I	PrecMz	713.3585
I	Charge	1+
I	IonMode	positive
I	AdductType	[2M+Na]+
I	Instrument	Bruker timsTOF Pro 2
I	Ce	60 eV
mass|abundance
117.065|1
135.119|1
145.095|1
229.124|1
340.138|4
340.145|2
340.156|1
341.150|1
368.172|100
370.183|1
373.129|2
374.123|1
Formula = C22H23N3O
Precursor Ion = C44H46N6NaO2+
Fragments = 368.172 C22H23N3NaO+
Smiles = O=C(Cc1ccc(-n2cccn2)cc1)NCc1ccc(C2CCC2)cc1
